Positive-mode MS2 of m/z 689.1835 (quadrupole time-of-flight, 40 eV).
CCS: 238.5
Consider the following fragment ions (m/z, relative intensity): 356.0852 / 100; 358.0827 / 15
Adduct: [2M+Na]+
Formula: C16H19N3OS2
